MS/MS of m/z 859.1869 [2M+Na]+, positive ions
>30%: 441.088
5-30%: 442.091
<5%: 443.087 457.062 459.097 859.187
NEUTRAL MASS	418.0974
FORMULA	C18H18F4N2O3S
INSTRUMENT	Bruker timsTOF Pro 2
COLLISION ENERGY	20/40/60 eV combined
CCS	266.7
